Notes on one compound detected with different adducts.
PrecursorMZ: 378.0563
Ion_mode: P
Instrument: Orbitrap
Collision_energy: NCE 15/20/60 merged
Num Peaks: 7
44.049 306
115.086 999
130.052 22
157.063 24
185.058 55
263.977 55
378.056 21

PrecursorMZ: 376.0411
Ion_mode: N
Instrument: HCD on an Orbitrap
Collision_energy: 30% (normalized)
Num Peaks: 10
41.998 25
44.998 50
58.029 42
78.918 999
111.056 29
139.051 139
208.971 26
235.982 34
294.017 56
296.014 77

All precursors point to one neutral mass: 377.0490 from 378.0563 as [M+H]+, 377.0484 from 376.0411 as [M-H]-.
FORMULA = C15H16BrN5O2
FRAGMENTS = from the [M+H]+ precursor, 263.977 C10H7BrN3O+; 185.058 C10H7N3O+; 115.086 C5H11N2O+; 44.049 C2H6N+
SMILES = CN1CCC(NC(=O)Nc2cnn(-c3ccccc3Br)c2)C1=O
